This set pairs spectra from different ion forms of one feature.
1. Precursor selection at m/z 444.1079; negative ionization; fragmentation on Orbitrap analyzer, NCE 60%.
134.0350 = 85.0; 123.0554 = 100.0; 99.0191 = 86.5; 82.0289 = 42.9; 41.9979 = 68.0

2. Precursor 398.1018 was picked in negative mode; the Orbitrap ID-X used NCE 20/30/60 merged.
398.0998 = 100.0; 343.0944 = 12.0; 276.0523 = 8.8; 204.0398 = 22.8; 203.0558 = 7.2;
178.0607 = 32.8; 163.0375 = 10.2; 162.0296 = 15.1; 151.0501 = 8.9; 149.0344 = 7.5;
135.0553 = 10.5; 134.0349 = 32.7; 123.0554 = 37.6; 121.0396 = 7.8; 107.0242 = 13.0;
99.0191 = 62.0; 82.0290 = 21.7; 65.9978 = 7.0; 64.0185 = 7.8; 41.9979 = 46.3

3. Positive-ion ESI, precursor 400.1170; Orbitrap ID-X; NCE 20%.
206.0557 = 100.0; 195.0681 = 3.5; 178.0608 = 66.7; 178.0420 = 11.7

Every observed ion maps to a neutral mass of 399.1097 from 444.1079 as [M+HCOO]-, 399.1091 from 398.1018 as [M-H]-, 399.1097 from 400.1170 as [M+H]+.
{"formula": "C19H18ClN5O3", "fragments": "from the [M-H]- precursor, 204.0398 C9H6N3O3-; 178.0607 C8H8N3O2-; 134.0349 C6H4N3O-; 82.0290 C4H4NO-; 41.9979 CNO-", "smiles": "Cc1nn(CC(=O)NCCc2c[nH]c3ccc(Cl)cc23)c(=O)c2noc(C)c12", "name": "N-[2-(5-CHLORO-1H-INDOL-3-YL)ETHYL]-2-{3,4-DIMETHYL-7-OXO-6H,7H-[1,2]OXAZOLO[3,4-D]PYRIDAZIN-6-YL}ACETAMIDE"}
